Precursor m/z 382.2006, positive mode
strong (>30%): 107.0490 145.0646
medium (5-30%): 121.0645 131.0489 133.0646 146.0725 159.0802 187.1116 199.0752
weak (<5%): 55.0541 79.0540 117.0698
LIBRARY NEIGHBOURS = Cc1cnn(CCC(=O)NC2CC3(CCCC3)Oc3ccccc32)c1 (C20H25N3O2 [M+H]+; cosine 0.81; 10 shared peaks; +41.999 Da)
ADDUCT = [M+NH4]+
CANDIDATE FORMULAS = C15H25F5O4 (-1.4 ppm), C23H24O4 (-1.9 ppm), C14H23F3N6S (+2.9 ppm), C12H25F4N4O2P (+4.5 ppm); 37 CHNOPSFCl formulas within 5 ppm
FORMULA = C23H24O4
CLASS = Benzenoids > Benzene and substituted derivatives > Diphenylmethanes
SMILES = CC(=O)Oc1ccc(C(=C2CCCCC2)c2ccc(OC(C)=O)cc2)cc1
NAME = cyclofenil
INSTRUMENT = Orbitrap ID-X
COLLISION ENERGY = 60% (normalized)
